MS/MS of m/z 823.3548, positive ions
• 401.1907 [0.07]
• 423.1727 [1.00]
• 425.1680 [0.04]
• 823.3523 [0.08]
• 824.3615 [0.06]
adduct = [2M+Na]+
neutral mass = 400.1821
formula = C22H28N2O3S
instrument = Bruker timsTOF Pro 2
collision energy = 20 eV
ccs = 290.1
